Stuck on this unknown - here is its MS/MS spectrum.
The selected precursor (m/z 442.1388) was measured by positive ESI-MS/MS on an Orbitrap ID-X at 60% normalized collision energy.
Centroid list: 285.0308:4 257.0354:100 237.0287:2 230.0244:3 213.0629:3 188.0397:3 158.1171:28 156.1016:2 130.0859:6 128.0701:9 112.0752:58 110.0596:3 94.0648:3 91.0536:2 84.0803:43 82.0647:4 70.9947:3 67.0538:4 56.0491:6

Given [M+H]+, one obtains M = 442.1388 - 1.0073 = 441.1315 Da.
Taking C20H22F3N3O3S from the 131 candidates at 5 ppm (-4.2 ppm error, RDBE 10).
Candidate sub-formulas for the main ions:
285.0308 C12H8F3N2OS+, loss of C8H15NO2
257.0354 C11H8F3N2S+, loss of C9H15NO3
158.1171 C8H16NO2+, loss of C12H7F3N2OS
130.0859 C6H12NO2+, loss of C14H11F3N2OS
128.0701 C6H10NO2+, loss of C14H13F3N2OS
112.0752 C6H10NO+, loss of C14H13F3N2O2S
84.0803 C5H10N+, loss of C15H13F3N2O3S; tetrahydropyridinium (piperidine type)
67.0538 C5H7+, loss of C15H16F3N3O3S
56.0491 C3H6N+, loss of C17H17F3N2O3S
Substructures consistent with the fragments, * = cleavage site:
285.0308 *C(=O)Cc1csc(Nc2cccc(C(F)(F)F)c2)n1
257.0354 *Cc1csc(Nc2cccc(C(F)(F)F)c2)n1
158.1171 *N1CCC(C(=O)OCC)CC1
130.0859 *OC(=O)C1CCN(*)CC1
Formula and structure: C20H22F3N3O3S; n1c(CC(=O)N2CCC(C(=O)OCC)CC2)csc1Nc1cccc(C(F)(F)F)c1
